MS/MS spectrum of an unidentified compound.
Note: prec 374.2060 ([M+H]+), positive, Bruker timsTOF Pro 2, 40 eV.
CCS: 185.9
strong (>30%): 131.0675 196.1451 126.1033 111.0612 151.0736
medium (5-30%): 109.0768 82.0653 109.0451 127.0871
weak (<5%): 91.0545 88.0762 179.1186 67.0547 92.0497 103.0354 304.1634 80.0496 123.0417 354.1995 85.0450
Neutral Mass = 373.1977
Precursor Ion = C18H27F3N3O2+
Formula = C18H26F3N3O2
Smiles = CC(C)c1nc(C2CCN(C(=O)C3CCCCC3C(F)(F)F)CC2)no1
